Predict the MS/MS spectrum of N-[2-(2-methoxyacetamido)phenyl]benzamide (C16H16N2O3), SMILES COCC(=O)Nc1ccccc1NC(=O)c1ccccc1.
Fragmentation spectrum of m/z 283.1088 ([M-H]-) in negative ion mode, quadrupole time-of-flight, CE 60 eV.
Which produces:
193.0778:100 133.0414:69 132.0329:5 117.0452:4
